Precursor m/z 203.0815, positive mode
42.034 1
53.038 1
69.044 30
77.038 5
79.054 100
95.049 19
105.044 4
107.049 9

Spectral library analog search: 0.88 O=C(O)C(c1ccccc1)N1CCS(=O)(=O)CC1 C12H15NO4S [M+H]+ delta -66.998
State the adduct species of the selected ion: [M+H]+
Monoisotopic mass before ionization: 202.0742
Give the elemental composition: C11H10N2O2
Major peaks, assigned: 107.049 C7H7O+; 79.054 C6H7+; 77.038 C6H5+; 69.044 C3H5N2+
What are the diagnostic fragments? 77.038 = phenyl
What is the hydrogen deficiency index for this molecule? 8
Structure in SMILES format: C(=O)(O)C(c1ccccc1)n1cccn1
MS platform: Orbitrap ID-X
Energy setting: NCE 60
